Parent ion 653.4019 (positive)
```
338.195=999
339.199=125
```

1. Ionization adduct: [2M+Na]+
2. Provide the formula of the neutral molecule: C17H25N5O
3. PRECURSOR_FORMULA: C34H50N10NaO2+
4. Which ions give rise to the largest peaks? 338.195 C17H25N5NaO+
5. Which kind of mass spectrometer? Bruker timsTOF Pro 2
6. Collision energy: 20 eV
7. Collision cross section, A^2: 253.4
